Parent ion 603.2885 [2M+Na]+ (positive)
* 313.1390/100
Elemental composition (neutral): C13H18N6O2. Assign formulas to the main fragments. 313.1390 C13H18N6NaO2+. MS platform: Bruker timsTOF Pro 2. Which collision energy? 40 eV. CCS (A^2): 246.4.
